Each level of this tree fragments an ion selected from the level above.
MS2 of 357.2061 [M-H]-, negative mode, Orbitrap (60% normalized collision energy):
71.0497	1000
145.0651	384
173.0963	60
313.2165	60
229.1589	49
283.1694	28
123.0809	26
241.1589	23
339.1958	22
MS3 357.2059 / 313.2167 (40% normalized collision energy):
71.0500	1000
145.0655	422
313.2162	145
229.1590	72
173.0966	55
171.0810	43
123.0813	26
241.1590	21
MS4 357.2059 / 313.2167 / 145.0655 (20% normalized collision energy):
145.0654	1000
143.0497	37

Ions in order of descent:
C22H29O4-, minus CO2 gives C21H29O2-, minus C11H20O gives C10H9O-
Which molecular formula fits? C22H30O4. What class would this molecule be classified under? Androstane steroids. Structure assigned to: Canrenoic acid. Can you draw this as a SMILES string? CC12CCC(=O)C=C1C=CC1C2CCC2(C)C1CCC2(O)CCC(=O)O.
